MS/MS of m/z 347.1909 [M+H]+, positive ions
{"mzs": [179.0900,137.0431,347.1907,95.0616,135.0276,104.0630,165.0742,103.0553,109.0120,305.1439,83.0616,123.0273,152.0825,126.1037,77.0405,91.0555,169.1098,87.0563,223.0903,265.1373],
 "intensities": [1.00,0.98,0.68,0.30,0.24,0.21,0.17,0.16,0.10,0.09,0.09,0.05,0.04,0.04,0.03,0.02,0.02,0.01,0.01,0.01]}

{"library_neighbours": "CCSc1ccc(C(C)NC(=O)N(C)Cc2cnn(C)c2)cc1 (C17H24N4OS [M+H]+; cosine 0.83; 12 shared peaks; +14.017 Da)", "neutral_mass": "346.1827", "formula": "C18H26N4OS", "precursor_ion": "C18H27N4OS+", "fragments": "179.0900 C11H15S+; 137.0431 C8H9S+; 95.0616 C5H7N2+", "smiles": "CC(C)Sc1ccc(C(C)NC(=O)N(C)Cc2cnn(C)c2)cc1", "instrument": "Bruker timsTOF Pro 2", "collision_energy": "20/40/60 eV combined", "ccs": "179.4"}
